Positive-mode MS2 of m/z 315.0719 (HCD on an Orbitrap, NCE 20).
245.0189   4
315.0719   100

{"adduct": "[M+H]+", "neutral_mass": "314.0644", "formula": "C17H15ClN2S", "fragments": "245.0189 C14H10ClS+", "rdbe": "11", "smiles": "Clc1ccc2c(c1)C(C1=NCCN1)c1ccccc1CS2", "name": "2-(2-chloro-6,11-dihydrodibenzo[b,e]thiepin-11-yl)-4,5-dihydro-1H-imidazole"}
